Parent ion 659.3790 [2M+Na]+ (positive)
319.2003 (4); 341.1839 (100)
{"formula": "C18H26N2O3", "fragments": "341.1839 C18H26N2NaO3+", "rdbe": "7", "instrument": "Bruker timsTOF Pro 2", "collision_energy": "20 eV", "ccs": "257.6"}
